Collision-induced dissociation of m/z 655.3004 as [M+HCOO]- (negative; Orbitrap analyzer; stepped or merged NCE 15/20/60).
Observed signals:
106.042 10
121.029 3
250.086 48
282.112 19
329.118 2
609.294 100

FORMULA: C37H42N2O6
PRECURSOR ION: C38H43N2O8-
GROUPS: phenol; methoxy; tertiary amine; benzene ring
NAME: Liensinine
SMILES: COc1cc2c(cc1OC)C(Cc1ccc(O)c(Oc3cc4c(cc3OC)CCN(C)C4Cc3ccc(O)cc3)c1)N(C)CC2
MAIN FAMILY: Nelumbonaceae
